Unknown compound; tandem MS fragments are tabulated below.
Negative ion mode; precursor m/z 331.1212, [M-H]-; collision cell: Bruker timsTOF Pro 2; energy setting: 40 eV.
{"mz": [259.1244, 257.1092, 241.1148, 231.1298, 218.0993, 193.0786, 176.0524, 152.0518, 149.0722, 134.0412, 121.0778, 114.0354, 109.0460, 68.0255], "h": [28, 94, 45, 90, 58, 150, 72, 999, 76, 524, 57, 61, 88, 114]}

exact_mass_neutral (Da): 332.1285. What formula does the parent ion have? C16H16FN4O3-. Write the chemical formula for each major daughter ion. 152.0518 C8H7FNO-; 149.0722 C8H9N2O-; 134.0412 C8H5FN-; 109.0460 C7H6F-; 68.0255 C2H2N3-. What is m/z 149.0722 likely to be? C8H9N2O-. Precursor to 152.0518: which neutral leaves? C8H9N3O2. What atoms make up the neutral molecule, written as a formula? C16H17FN4O3. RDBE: 10. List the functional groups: carboxylic acid, amide, benzene ring, aryl fluoride. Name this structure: (3R,4S)-3-(4-fluoro-3-methylbenzamido)-4-(1H-1,2,3-triazol-1-yl)cyclopentane-1-carboxylic acid. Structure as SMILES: Cc1cc(C(=O)NC2CC(C(=O)O)CC2n2ccnn2)ccc1F.
